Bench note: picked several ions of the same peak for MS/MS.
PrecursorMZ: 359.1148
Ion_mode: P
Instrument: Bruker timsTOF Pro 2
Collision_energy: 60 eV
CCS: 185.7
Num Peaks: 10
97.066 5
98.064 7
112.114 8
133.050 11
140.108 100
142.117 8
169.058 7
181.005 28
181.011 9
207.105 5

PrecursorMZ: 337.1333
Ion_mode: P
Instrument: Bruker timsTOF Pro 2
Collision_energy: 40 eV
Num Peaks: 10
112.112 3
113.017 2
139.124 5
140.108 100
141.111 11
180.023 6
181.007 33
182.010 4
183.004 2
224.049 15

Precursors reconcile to 336.1256 from 359.1148 as [M+Na]+, 336.1260 from 337.1333 as [M+H]+.
formula: C15H20N4O3S
fragments: from the [M+Na]+ precursor, 140.108 C8H14NO+; 97.066 C6H9O+
smiles: O=C(NCCN1CCCCCC1=O)c1cnc2n(c1=O)CCS2
name: 5-oxo-N-[2-(2-oxoazepan-1-yl)ethyl]-2H,3H,5H-[1,3]thiazolo[3,2-a]pyrimidine-6-carboxamide
